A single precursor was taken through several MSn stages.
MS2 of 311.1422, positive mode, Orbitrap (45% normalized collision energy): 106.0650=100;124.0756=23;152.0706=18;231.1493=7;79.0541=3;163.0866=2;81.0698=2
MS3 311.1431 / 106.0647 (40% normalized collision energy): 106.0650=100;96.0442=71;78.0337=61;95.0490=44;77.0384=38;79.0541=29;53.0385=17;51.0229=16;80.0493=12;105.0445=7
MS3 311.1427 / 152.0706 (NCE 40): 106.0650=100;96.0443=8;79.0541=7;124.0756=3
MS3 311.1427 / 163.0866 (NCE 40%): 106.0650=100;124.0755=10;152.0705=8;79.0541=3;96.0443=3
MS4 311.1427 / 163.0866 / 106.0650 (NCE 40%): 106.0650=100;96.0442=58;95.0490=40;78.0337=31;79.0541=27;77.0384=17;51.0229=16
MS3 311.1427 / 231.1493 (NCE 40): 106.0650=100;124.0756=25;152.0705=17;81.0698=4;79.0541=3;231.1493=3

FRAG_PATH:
C15H23N2O3S+, minus C8H15NO3S gives C7H8N+
C15H23N2O3S+, minus C6H12O2S gives C9H11N2O+, minus C2H3NO gives C7H8N+
C15H23N2O3S+, minus CH4O2S gives C14H19N2O+
Give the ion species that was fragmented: [M+H]+
Deduce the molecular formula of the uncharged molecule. C15H22N2O3S
Proposed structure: CCc1cccnc1C(=O)N1CCCC(S(C)(=O)=O)CC1
